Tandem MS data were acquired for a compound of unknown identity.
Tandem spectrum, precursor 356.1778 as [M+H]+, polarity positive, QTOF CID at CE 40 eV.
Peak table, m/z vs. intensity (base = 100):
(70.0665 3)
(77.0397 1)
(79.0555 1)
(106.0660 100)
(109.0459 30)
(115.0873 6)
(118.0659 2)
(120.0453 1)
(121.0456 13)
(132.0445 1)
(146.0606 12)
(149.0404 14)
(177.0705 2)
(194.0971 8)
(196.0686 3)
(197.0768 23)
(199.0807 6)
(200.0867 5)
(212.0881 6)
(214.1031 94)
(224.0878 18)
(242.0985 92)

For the [M+H]+ case the neutral comes to 356.1778 - 1.0073 = 355.1705 Da.
Neutral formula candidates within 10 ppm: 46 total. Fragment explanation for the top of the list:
C20H22FN3O2 +2.6 ppm, 99%
C10H20F3N9O2 +3.7 ppm, 89%
C13H19F2N9O +6.9 ppm, 99%
C15H20F3N7 -7.6 ppm, 90%
While C20H22FN3O2 and C13H19F2N9O explain an equal share of the peaks, the assignment goes to C20H22FN3O2 (+2.6 ppm, RDBE 11).
Assigned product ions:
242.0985 C15H13FNO+, loss of C5H10N2O
224.0878 C15H11FN+, loss of C5H12N2O2
214.1031 C14H13FN+, loss of C6H10N2O2
212.0881 C14H11FN+, loss of C6H12N2O2
121.0456 C8H6F+, loss of C12H17N3O2
115.0873 C5H11N2O+, loss of C15H12FNO
109.0459 C7H6F+, loss of C13H17N3O2; fluorobenzyl
Structural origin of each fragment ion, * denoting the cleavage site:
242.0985 *Cc1ccccc1NC(=O)Cc1cccc(F)c1
115.0873 *N1CCCC1C(N)=O
109.0459 *Cc1cccc(F)c1
Taken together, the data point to c1cccc(NC(=O)Cc2cccc(F)c2)c1CN1CCCC1C(N)=O (C20H22FN3O2).
